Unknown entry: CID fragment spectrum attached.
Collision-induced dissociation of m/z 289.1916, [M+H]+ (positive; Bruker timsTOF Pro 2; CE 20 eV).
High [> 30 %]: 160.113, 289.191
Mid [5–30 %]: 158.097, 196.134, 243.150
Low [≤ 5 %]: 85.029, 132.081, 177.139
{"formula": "C17H24N2O2", "groups": "amide; aniline nitrogen; benzene ring; piperidine", "name": "2-ethoxy-N-(1-phenylpiperidin-3-yl)cyclopropane-1-carboxamide", "smiles": "c1cccc(N2CCCC(NC(=O)C3CC3OCC)C2)c1"}
